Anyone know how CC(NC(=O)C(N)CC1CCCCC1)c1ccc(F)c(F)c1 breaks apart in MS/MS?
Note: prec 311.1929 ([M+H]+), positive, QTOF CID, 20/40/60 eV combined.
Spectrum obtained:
LOW (below 5%) at m/z 75.0231; 91.0548; 109.1018; 115.0359.
MID (5-30%) at m/z 83.0859; 101.0393; 121.0454; 171.1499; 311.1929.
HIGH (above 30% of base peak) at m/z 126.1286; 141.0520.
